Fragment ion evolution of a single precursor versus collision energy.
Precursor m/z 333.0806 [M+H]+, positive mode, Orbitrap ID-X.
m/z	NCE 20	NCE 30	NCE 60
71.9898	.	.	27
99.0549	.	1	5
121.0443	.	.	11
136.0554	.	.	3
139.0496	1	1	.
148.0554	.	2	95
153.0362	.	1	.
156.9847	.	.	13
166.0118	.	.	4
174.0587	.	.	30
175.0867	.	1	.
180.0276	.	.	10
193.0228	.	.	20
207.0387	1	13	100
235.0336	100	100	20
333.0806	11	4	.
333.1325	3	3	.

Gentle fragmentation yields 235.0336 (C11H8FN2OS+) as the main ion, while stronger fragmentation makes 207.0387 (C10H8FN2S+) the main ion.
formula: C15H13FN4O2S
smiles: Cc1cc(NC(=O)CSc2nccn2-c2ccc(F)cc2)no1
